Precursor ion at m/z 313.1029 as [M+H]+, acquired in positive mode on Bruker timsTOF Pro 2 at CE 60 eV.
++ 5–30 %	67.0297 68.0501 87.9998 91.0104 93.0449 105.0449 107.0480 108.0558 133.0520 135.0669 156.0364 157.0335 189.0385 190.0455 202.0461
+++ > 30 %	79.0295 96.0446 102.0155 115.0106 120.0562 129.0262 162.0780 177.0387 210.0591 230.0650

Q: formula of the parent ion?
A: C12H12F3N6O+
Q: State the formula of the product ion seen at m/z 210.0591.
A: C8H6F2N5+
Q: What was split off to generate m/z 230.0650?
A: C4H5NO
Q: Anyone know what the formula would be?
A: C12H11F3N6O
Q: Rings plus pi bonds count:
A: 9
Q: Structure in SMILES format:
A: Cc1cc(NCc2nocc2C)n2nc(C(F)(F)F)nc2n1
Q: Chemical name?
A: 5-methyl-N-[(4-methyl-1,2-oxazol-3-yl)methyl]-2-(trifluoromethyl)-[1,2,4]triazolo[1,5-a]pyrimidin-7-amine
